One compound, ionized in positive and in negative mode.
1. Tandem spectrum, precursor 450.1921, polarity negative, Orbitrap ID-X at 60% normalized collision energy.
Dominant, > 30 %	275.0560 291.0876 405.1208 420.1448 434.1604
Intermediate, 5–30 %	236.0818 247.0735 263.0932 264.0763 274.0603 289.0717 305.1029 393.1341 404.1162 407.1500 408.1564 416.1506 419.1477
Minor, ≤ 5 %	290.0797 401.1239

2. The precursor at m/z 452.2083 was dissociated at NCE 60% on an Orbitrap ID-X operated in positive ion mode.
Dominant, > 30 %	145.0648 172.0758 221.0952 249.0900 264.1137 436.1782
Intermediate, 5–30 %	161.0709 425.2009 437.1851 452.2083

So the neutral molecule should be 451.1994 from 450.1921 as [M-H]-, 451.2010 from 452.2083 as [M+H]+.
{"formula": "C27H25N5O2", "fragments": "from the [M-H]- precursor, 434.1604 C26H20N5O2-; 420.1448 C25H18N5O2-; 419.1477 C26H19N4O2-; 291.0876 C16H11N4O2-; 289.0717 C16H9N4O2-", "smiles": "COc1ccc2c(Nc3cc(NC(=O)c4cccc(C(C)(C)C#N)c4)ccc3C)ncnc2c1"}
